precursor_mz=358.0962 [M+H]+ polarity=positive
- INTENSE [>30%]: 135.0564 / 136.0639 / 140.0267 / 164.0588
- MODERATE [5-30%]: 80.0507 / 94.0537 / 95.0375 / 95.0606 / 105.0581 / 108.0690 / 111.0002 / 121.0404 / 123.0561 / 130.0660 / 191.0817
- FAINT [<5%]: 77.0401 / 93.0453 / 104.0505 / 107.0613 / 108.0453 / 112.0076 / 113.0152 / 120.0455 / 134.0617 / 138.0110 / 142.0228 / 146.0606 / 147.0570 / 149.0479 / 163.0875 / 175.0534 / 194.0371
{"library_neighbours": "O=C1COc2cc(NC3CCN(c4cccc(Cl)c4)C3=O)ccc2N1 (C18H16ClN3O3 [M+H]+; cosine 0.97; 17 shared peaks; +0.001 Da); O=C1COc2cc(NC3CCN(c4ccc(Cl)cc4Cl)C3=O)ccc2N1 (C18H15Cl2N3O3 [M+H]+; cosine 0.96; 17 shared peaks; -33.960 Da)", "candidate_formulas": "C18H16ClN3O3 (+2.5 ppm), C17H21Cl2NO3 (-2.6 ppm), C10H20ClN5O5S (+4.4 ppm), C13H13F6N3O2 (-6.4 ppm), C18H19Cl2F2N (+7.5 ppm); 101 CHNOPSFCl formulas within 10 ppm", "formula": "C18H16ClN3O3", "fragments": "140.0267 C7H7ClN+, 108.0690 C6H8N2+, 95.0606 C5H7N2+, 94.0537 C5H6N2+, 80.0507 C5H6N+", "smiles": "O=C1COc2cc(NC3CCN(c4ccc(Cl)cc4)C3=O)ccc2N1", "instrument": "Bruker timsTOF Pro 2", "collision_energy": "60 eV", "ccs": "192.0"}
